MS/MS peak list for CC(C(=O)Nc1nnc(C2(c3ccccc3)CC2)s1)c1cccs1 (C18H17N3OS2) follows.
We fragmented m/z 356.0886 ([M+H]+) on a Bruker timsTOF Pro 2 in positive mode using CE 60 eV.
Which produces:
77.038=21 = C6H5+
91.054=21 = C7H7+
103.054=13 = C8H7+
111.027=100 = C6H7S+
115.055=50 = C9H7+
117.070=46 = C9H9+
120.003=17 = C7H4S+
130.065=15
143.073=34
148.021=14
189.036=61
215.015=25 = C10H5N3OS+
